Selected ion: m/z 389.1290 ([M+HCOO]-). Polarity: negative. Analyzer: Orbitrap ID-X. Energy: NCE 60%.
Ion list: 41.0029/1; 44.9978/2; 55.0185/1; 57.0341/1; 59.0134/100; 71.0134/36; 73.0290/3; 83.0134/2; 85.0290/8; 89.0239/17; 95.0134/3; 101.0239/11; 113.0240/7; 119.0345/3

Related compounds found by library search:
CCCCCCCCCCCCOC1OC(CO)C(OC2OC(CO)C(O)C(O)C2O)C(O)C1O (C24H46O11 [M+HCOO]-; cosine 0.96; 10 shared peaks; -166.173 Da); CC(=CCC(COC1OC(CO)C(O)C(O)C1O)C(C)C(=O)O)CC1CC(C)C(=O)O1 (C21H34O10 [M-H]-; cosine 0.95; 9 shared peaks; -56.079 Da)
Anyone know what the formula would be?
C12H24O11
Identify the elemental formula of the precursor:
C13H25O13-
Product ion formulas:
101.0239 C4H5O3-; 89.0239 C3H5O3-; 85.0290 C4H5O2-; 71.0134 C3H3O2-; 59.0134 C2H3O2-
Based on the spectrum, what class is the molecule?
Fatty acyl glycosides
Biosynthetic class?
Carbohydrates / Saccharides
What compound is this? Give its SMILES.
OC1C(OC(C(O)CO)C(O)C(O)CO)OC(CO)C(O)C1O
